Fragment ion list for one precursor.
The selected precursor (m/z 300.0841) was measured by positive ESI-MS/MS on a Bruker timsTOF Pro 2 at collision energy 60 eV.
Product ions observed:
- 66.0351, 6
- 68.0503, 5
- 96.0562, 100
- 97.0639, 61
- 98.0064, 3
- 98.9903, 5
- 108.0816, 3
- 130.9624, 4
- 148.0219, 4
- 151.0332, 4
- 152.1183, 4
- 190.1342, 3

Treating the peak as [M+H]+ leaves a neutral of 300.0841 - 1.0073 = 299.0768 Da.
With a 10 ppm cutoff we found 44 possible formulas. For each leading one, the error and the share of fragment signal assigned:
C9H18FN3O3S2 -1.8 ppm, 96%
C12H17N3O2S2 +2.0 ppm, 100%
C10H22NO3PS2 -3.5 ppm, 98%
C14H18ClNO2S +7.2 ppm, 98%
C13H18NO3PS +7.8 ppm, 98%
In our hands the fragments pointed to C12H17N3O2S2: +2.0 ppm, RDBE 6.
Interpretation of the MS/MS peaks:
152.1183 C8H14N3+, loss of C4H4O2S2
130.9624 C4H3OS2+, loss of C8H15N3O
108.0816 C7H10N+, loss of C5H8N2O2S2
96.0562 C4H6N3+, loss of C8H12O2S2
66.0351 C4H4N+, loss of C8H14N2O2S2
Give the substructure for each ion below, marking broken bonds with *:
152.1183 *Nc1cc(CC(C)(C)C)[nH]n1
96.0562 *Cc1cc(N*)n[nH]1
Match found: C12H17N3O2S2 / CC(C)(C)Cc1cc(NS(=O)(=O)c2cccs2)n[nH]1
